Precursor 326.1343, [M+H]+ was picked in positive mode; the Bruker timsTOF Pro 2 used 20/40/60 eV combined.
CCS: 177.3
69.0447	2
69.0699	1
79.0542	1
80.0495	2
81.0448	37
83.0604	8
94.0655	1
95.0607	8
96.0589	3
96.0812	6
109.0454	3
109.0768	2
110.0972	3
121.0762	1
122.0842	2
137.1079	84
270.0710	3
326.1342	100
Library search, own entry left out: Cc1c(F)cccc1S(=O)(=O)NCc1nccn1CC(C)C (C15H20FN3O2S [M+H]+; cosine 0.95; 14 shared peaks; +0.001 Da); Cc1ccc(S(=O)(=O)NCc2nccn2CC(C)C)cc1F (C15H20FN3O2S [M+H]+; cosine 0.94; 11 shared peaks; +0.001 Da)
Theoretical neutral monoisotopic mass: 325.1260
Which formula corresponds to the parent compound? C15H20FN3O2S
What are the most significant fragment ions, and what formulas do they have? 137.1079 C8H13N2+; 95.0607 C5H7N2+; 83.0604 C4H7N2+; 81.0448 C4H5N2+
Report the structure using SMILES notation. CC(C)Cn1ccnc1CNS(=O)(=O)c1cc(C)cc(F)c1
